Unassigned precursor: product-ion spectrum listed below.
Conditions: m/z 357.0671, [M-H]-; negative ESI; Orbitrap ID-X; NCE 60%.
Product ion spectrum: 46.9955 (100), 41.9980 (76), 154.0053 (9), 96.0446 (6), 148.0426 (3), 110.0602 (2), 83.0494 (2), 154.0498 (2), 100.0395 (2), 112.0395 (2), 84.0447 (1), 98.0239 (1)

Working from [M-H]-: M = 357.0671 + 1.0073 = 358.0744 Da.
Elemental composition C15H19ClN2O4S (-2.9 ppm, RDBE 7), picked from 67 formulas within 5 ppm.
Peak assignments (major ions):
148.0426 C5H10NO2S-, loss of C10H8ClNO2
96.0446 C5H6NO-, loss of C10H12ClNO3S
46.9955 CH3S-, loss of C14H15ClN2O4
41.9980 CNO-, loss of C14H18ClNO3S; cyanate
Structural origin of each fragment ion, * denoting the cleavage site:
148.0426 *NC(CCSC)C(=O)O
Record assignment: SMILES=CSCCC(NC(=O)CCNC(=O)c1ccc(Cl)cc1)C(=O)O; formula=C15H19ClN2O4S
